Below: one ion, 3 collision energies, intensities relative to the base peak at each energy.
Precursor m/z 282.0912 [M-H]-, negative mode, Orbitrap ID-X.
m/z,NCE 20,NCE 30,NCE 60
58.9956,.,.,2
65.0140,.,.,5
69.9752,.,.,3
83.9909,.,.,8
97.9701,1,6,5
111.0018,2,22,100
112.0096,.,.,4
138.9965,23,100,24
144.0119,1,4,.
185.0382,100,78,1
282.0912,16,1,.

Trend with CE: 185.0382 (C7H9N2O2S-) dominant early, 111.0018 (C4H3N2S-) dominant late.
{"fragments": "185.0382 C7H9N2O2S-, 138.9965 C5H3N2OS-, 111.0018 C4H3N2S-", "formula": "C12H17N3O3S", "smiles": "C(=O)(NCC1CC1)Nc1nc(C)c(C(=O)OCC)s1"}
